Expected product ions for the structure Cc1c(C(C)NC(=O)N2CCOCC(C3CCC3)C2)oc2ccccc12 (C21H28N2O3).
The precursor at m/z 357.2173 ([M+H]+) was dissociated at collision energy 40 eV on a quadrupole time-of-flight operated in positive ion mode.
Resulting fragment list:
[81.0711,118]
[88.0395,271]
[95.0841,999]
[131.0884,280]
[141.0670,166]
[156.1365,251]
[159.0813,635]
[182.1187,215]
